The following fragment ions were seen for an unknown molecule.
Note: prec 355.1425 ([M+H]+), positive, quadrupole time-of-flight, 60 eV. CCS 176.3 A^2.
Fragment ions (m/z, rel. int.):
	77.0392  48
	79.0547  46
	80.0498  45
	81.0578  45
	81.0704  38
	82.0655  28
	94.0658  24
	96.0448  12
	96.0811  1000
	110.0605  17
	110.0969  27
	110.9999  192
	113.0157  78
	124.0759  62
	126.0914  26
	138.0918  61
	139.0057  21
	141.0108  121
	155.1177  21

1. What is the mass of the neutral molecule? 354.1346
2. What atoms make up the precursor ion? C17H24ClN2O4+
3. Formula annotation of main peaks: 141.0108 C7H6ClO+, 138.0918 C8H12NO+, 124.0759 C7H10NO+, 113.0157 C6H6Cl+, 110.9999 C6H4Cl+, 96.0811 C6H10N+, 79.0547 C6H7+, 77.0392 C6H5+
4. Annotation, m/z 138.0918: C8H12NO+
5. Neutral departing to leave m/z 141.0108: C10H18N2O3
6. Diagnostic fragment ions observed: 77.0392 = phenyl
7. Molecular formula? C17H23ClN2O4
8. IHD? 7
9. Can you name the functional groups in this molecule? amide; alcohol; benzene ring; piperidine; aryl chloride
10. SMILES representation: CNC(=O)CC1(O)CCCN(C(=O)CCOc2ccc(Cl)cc2)C1
